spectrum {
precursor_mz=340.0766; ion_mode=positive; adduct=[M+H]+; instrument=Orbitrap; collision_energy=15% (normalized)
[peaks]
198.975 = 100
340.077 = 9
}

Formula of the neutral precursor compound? C13H18BrN5O. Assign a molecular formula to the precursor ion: C13H19BrN5O+. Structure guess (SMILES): n1(CCCC)nnc(NCc2cc(Br)ccc2OC)n1.
